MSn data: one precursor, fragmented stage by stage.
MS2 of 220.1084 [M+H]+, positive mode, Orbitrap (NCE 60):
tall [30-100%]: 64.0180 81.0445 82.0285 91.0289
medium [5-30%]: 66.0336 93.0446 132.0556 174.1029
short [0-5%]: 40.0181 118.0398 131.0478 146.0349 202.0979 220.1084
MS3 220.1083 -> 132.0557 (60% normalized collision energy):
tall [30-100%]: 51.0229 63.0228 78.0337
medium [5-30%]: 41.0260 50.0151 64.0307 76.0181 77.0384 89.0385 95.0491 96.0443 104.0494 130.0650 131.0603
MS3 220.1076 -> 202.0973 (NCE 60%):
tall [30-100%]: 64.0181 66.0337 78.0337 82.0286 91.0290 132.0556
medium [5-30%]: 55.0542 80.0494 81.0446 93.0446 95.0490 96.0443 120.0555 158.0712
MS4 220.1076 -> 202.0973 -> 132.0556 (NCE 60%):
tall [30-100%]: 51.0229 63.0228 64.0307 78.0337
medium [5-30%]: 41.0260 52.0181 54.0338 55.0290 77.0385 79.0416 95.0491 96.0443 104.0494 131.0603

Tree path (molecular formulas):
C11H14N3O2+ -(C4H8O2)-> C7H6N3+
C11H14N3O2+ -(H2O)-> C11H12N3O+ -(C4H6O)-> C7H6N3+
- Composition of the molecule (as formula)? C11H13N3O2
- Write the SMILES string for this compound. CC(C)Cc1nnc2c(C(=O)O)cccn12
